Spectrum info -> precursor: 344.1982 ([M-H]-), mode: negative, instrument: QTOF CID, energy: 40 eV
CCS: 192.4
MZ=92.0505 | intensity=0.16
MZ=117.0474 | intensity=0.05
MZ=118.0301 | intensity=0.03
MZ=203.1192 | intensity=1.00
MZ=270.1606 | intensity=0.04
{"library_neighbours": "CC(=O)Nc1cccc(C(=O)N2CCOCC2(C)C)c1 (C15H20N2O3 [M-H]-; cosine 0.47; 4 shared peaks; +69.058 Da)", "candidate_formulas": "C11H29ClFN7O2 (-0.2 ppm), C19H27N3O3 (+0.7 ppm), C14H27F4N3O2 (+4.5 ppm), C19H27F4N (-7.2 ppm), C11H28FN5O6 (+9.0 ppm); 27 CHNOPSFCl formulas within 10 ppm", "formula": "C19H27N3O3", "rdbe": "8", "smiles": "O=C(CN1CCC(O)CC1)Nc1ccccc1C(=O)NC1CCCC1"}
